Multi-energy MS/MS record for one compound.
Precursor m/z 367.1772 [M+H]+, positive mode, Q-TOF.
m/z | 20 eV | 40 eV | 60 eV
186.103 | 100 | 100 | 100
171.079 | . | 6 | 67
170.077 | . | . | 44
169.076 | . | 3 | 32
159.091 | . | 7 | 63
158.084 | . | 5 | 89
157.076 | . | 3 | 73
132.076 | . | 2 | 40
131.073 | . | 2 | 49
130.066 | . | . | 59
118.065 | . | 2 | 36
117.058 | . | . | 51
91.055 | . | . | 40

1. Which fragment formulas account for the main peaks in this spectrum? 186.103 C11H12N3+; 169.076 C11H9N2+; 159.091 C10H11N2+; 158.084 C10H10N2+; 157.076 C10H9N2+; 131.073 C9H9N+; 130.066 C9H8N+; 118.065 C8H8N+
2. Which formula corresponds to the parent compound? C20H22N4O3
3. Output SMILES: COc1ccc(NC(=O)CNc2cc(-n3cccn3)ccc2C)cc1OC
